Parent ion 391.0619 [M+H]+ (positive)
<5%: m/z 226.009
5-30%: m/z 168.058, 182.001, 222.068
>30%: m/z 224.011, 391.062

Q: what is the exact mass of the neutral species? 390.0538
What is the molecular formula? C19H16Cl2N2O3
Total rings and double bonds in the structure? 12
What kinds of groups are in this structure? amide; benzene ring; aryl chloride
Assigned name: 6-chloro-3-[3-(7-chloro-1,2,3,4-tetrahydroisoquinolin-2-yl)-3-oxopropyl]-2,3-dihydro-1,3-benzoxazol-2-one
Structure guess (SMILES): c1(Cl)ccc2c(c1)oc(=O)n2CCC(=O)N1CCc2ccc(Cl)cc2C1
Which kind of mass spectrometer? Bruker timsTOF Pro 2
Collision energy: 20 eV
Collision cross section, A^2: 194.6
